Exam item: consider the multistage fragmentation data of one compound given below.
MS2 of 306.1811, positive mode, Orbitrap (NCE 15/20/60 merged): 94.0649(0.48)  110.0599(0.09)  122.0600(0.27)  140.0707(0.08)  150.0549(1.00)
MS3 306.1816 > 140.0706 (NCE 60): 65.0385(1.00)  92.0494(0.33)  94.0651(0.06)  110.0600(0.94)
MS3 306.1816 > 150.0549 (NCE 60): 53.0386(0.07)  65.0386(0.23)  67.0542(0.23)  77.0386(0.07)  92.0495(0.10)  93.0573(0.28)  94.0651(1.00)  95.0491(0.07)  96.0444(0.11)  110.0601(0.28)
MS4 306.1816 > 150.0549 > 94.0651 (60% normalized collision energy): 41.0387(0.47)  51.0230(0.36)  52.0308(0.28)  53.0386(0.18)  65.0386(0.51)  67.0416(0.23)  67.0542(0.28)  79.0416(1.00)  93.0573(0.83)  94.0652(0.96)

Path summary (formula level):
C16H24N3O3+ -(C9H14N2O)-> C7H10NO2+
C16H24N3O3+ -(C8H16N2O)-> C8H8NO2+ -(C2O2)-> C6H8N+
Q: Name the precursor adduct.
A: [M+H]+
Q: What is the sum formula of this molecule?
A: C16H23N3O3
Q: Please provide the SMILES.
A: Cc1ccn(CC(=O)N2CCNC(=O)C2CC(C)C)c(=O)c1
Q: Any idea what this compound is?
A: 4-[2-(4-methyl-2-oxo-1,2-dihydropyridin-1-yl)acetyl]-3-(2-methylpropyl)piperazin-2-one
